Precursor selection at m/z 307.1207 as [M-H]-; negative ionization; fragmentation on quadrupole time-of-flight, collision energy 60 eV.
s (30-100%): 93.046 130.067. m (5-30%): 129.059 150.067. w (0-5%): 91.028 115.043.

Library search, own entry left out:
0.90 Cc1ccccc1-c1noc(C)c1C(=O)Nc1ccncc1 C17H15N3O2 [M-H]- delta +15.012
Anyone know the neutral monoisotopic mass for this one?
308.1273
Elemental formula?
C17H16N4O2
Enter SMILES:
Cc1[nH]c2ccccc2c1C(=O)NCC(=O)Nc1ccccn1
Which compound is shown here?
2-[(2-methyl-1H-indol-3-yl)formamido]-N-(pyridin-2-yl)acetamide
